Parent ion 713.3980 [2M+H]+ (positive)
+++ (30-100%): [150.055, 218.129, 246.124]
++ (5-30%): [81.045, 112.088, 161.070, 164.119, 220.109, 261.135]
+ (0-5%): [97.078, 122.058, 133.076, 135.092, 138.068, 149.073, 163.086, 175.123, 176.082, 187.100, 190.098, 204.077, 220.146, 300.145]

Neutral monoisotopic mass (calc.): 356.1961. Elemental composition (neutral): C18H24N6O2. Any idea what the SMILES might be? Cc1c(C2C(C(=O)N(C)Cc3cc[nH]n3)CC(=O)N2C2CC2)cnn1C. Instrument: Bruker timsTOF Pro 2. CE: 60 eV. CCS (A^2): 266.9.
